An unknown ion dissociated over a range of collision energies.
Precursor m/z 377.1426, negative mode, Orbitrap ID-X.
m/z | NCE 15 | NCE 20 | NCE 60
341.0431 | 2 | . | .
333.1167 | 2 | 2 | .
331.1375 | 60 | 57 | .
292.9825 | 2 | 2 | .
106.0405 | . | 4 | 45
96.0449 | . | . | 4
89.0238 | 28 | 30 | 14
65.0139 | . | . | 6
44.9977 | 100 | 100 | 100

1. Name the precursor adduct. [M+HCOO]-
2. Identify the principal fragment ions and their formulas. 331.1375 C17H17F2N4O-; 106.0405 C5H4N3-
3. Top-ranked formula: C17H18F2N4O
4. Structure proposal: C1CN(C(=O)C2NCc3[nH]ncc32)CCC1c1cccc(F)c1F
